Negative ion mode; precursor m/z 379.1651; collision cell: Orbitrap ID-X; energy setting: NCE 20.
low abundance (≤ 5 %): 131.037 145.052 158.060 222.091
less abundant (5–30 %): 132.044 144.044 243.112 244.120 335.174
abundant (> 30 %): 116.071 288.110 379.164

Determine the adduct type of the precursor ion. [M-H]-. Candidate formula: C22H24N2O4. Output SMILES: CC(C)C(NC(=O)Cn1ccc2ccc(OCc3ccccc3)cc21)C(=O)O.
